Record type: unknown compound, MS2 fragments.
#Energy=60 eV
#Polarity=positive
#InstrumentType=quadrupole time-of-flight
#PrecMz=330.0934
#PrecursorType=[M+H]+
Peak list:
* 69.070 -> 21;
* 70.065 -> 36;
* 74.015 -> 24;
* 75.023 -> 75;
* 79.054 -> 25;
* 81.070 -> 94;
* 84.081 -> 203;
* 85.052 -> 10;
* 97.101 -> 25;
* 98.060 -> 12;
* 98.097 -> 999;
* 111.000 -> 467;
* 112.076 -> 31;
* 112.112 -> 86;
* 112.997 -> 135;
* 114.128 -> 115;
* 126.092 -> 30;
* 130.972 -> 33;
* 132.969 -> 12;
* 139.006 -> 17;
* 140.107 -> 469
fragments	140.107 C8H14NO+, 114.128 C7H16N+, 112.112 C7H14N+, 111.000 C6H4Cl+, 98.097 C6H12N+, 84.081 C5H10N+, 81.070 C6H9+, 75.023 C6H3+
diagnostic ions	84.081 = tetrahydropyridinium (piperidine type)
formula	C15H20ClNO3S
groups	amide, sulfone, benzene ring, piperidine, aryl chloride
smiles	CC1CC(C)CN(C(=O)CS(=O)(=O)c2cccc(Cl)c2)C1
name	2-(3-chlorobenzenesulfonyl)-1-(3,5-dimethylpiperidin-1-yl)ethan-1-one
